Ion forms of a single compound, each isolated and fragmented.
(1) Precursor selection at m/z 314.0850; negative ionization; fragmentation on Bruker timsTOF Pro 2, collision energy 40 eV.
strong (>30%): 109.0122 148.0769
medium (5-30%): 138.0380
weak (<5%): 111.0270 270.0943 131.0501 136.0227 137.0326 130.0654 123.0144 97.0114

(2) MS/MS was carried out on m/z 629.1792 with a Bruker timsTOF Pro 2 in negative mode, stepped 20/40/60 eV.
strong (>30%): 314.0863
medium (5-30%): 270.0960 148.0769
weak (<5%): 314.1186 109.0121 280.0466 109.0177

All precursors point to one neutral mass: 315.0923 from 314.0850 as [M-H]-; 315.0932 from 629.1792 as [2M-H]-.
1. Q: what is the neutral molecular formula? C17H17NO3S
2. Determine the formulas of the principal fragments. from the [M-H]- precursor, 270.0943 C16H16NOS-, 148.0769 C9H10NO-, 138.0380 C7H8NS-, 111.0270 C6H7S-, 109.0122 C6H5S-
3. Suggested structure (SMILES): O=C(O)c1ccc(CCC(=O)N2CCc3sccc3C2)cc1
